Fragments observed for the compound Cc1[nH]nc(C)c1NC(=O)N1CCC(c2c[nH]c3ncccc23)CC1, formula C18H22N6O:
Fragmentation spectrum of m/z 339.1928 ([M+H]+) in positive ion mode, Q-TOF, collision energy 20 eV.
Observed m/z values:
dominant: m/z 202.134 [C12H16N3+],339.193 [C18H23N6O+]
intermediate: m/z 128.108,138.067 [C6H8N3O+],228.114 [C13H14N3O+]
minor: m/z 84.081 [C5H10N+],119.061 [C7H7N2+]
CCS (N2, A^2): 190.3
